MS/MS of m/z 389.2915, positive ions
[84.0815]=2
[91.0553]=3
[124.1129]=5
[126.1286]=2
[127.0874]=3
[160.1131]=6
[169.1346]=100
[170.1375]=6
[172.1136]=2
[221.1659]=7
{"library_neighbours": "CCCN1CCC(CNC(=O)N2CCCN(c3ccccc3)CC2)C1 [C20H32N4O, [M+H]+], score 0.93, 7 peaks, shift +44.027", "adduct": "[M+H]+", "candidate_formulas": "C22H36N4O2 (+1.0 ppm), C22H44OS2 (+2.2 ppm), C15H33FN10O (+5.0 ppm); 18 CHNOPSFCl formulas within 10 ppm", "formula": "C22H36N4O2", "smiles": "CCCN1CCC(CNC(=O)N(C)CC2(O)CCN(Cc3ccccc3)C2)C1", "instrument": "Bruker timsTOF Pro 2", "collision_energy": "40 eV", "ccs": "196.2"}
